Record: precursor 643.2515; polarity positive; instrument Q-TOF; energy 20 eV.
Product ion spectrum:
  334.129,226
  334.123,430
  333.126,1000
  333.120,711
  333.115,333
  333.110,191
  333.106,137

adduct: [2M+Na]+
neutral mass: 310.1317
formula: C18H18N2O3
precursor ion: C36H36N4NaO6+
